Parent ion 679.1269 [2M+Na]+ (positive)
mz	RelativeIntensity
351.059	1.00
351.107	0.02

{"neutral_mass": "328.0693", "formula": "C14H14F2N2O3S", "instrument": "Bruker timsTOF Pro 2", "collision_energy": "20 eV", "ccs": "224.4"}
